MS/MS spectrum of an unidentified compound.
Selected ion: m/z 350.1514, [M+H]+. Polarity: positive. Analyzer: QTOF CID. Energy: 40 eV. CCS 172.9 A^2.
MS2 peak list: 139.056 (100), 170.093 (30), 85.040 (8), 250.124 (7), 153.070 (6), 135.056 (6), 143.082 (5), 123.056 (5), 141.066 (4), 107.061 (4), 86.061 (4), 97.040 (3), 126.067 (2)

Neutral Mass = 349.1438
Fragments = 250.124 C14H17FNO2+, 139.056 C8H8FO+, 85.040 C3H5N2O+
Formula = C17H20FN3O4
Rdbe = 9
Groups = amide, methoxy, benzene ring, pyrazole, aryl fluoride
Smiles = COc1ccc(CCC(=O)NC2COCC2Oc2cn[nH]c2)cc1F
Name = 3-(3-fluoro-4-methoxyphenyl)-N-[(3S,4S)-4-(1H-pyrazol-4-yloxy)oxolan-3-yl]propanamide
